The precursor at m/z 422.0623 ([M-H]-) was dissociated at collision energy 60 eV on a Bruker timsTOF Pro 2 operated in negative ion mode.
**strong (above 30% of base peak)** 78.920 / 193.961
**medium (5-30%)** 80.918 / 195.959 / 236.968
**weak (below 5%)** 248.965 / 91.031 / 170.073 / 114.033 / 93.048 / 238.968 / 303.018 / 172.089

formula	C20H18BrN5O
smiles	O=C(c1cc2cc(Br)ccc2[nH]1)N1CCCC(c2nnc3ccccn23)C1
